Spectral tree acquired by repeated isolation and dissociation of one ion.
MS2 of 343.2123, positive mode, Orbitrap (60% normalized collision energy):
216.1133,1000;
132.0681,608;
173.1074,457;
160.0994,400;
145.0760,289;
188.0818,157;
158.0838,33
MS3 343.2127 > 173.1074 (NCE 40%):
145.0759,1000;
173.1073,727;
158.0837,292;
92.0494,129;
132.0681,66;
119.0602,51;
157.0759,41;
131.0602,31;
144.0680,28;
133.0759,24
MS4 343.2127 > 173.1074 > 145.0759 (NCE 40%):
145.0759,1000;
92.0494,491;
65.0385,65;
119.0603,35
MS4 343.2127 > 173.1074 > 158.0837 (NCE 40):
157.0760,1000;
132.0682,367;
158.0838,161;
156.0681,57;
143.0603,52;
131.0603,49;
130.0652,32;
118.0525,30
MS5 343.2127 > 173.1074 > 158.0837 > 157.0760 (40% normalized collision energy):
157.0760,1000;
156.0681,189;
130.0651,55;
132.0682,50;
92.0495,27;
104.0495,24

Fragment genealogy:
C19H27N4O2+ -(C8H14N2O2)-> C11H13N2+ -(C2H4)-> C9H9N2+
C19H27N4O2+ -(C8H14N2O2)-> C11H13N2+ -(CH3)-> C10H10N2+ -(H)-> C10H9N2+
Ion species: [M+H]+
Molecular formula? C19H26N4O2
Annotation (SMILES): CCn1c(CCNC(=O)N2CCC3(CCO3)CC2)nc2ccccc21
